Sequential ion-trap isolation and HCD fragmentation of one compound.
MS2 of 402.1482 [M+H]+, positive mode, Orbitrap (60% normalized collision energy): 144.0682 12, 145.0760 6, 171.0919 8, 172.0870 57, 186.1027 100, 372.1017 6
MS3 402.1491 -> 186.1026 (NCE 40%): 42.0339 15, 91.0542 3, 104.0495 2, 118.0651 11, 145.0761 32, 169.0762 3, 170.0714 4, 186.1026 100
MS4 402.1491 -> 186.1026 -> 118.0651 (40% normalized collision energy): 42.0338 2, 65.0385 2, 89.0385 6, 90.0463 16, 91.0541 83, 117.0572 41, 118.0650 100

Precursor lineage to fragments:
C20H24N3O4S+ -(C9H12O4S)-> C11H12N3+ -(C3H4N2)-> C8H8N+
- Candidate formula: C20H23N3O4S
- Putative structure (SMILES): COc1cc(S(=O)(=O)NC(C)c2ccc(-n3ccnc3)cc2)c(OC)cc1C
